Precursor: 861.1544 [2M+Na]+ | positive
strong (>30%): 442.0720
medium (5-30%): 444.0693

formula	C18H18ClN5O3S
instrument	Bruker timsTOF Pro 2
collision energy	20 eV
ccs	281.1
